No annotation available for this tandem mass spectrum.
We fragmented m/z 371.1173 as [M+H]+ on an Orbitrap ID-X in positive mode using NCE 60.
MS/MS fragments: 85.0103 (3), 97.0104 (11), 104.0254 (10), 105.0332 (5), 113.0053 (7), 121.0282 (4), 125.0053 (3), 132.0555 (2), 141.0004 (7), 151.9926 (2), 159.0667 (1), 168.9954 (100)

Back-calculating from [M+H]+, 371.1173 - 1.0073 yields a neutral mass of 370.1100 Da.
Neutral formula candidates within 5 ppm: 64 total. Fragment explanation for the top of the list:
C18H18N4O3S +0.2 ppm, 100%
C10H20ClFN8O2S -0.6 ppm, 98%
C11H18N10OS2 -1.7 ppm, 93%
C15H19FN4O4S -2.9 ppm, 100%
C12H19N8O2PS +3.0 ppm, 100%
Rather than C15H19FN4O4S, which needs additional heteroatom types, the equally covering C18H18N4O3S is selected (+0.2 ppm, RDBE 12).
Major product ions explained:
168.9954 C7H5O3S+, loss of C11H14N4
141.0004 C6H5O2S+, loss of C12H14N4O
113.0053 C5H5OS+, loss of C13H14N4O2
105.0332 C7H5O+, loss of C11H14N4O2S; benzoyl
97.0104 C5H5S+, loss of C13H14N4O3
Substructures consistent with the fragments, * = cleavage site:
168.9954 *C(=O)c1ccccc1S(*)(=O)=O
141.0004 *c1ccccc1S(*)(=O)=O
105.0332 *C(=O)c1ccccc1*
The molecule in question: 2-(propane-2-sulfonyl)-N-[3-(4H-1,2,4-triazol-3-yl)phenyl]benzamide (C18H18N4O3S), SMILES C(=O)(Nc1cccc(-c2ncn[nH]2)c1)c1ccccc1S(=O)(=O)C(C)C.
